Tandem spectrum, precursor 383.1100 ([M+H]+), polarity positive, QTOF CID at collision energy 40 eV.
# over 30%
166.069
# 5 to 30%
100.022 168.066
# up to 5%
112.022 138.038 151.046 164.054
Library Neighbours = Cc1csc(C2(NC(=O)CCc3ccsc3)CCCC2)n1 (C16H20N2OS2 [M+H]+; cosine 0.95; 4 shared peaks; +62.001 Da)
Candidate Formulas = C17H22N2O4S2 (+1.6 ppm), C13H23Cl2F3N2O3 (-2.8 ppm), C25H15FO3 (+5.8 ppm), C14H21Cl2F5N2 (+6.6 ppm), C10H23FN2O10S (-7.9 ppm); 166 CHNOPSFCl formulas within 10 ppm
Formula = C17H22N2O4S2
Precursor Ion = C17H23N2O4S2+
Smiles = c1(C)csc(C2(NS(=O)(=O)c3ccc(OC)c(OC)c3)CCCC2)n1
